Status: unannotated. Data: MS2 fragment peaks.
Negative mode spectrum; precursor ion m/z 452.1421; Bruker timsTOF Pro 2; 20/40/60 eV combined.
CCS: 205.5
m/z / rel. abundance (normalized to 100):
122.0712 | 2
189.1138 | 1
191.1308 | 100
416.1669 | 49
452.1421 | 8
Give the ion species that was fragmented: [M+Cl]-. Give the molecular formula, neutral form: C21H25ClFN5O. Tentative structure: O=C(NCC1(c2ccc(F)cc2Cl)CC1)N1CCCC(c2n[nH]c(C3CC3)n2)C1.
